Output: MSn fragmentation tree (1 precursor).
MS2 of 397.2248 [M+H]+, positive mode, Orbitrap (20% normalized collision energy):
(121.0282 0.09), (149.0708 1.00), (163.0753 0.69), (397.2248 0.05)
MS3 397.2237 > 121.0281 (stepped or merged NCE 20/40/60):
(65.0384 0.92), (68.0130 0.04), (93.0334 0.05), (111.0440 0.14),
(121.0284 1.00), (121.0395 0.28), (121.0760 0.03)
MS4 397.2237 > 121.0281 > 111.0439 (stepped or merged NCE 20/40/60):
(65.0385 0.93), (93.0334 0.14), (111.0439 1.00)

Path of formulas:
C22H29N4O3+ -(C15H24N4O)-> C7H5O2+
1. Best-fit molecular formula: C22H28N4O3
2. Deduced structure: CC(C)Oc1ccc(C(=O)N2CCN(C(=O)c3cnn4c3CCCC4)CC2)cc1
